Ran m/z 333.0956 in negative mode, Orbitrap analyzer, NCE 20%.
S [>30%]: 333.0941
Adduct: [M-H]-
Candidate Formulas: C19H12F2N4 (-0.4 ppm), C13H20ClFN4OS (-0.5 ppm), C13H19F5O2S (+0.9 ppm), C8H17F3N6O3S (-1.8 ppm), C11H19N4O6P (-4.0 ppm); 44 CHNOPSFCl formulas within 5 ppm
Formula: C19H12F2N4
Precursor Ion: C19H11F2N4-
